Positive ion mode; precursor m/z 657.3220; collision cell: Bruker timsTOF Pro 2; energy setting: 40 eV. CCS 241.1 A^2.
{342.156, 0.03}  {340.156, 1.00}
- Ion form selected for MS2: [2M+Na]+
- Mass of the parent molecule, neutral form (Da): 317.1661
- Give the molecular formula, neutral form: C15H27NO4S
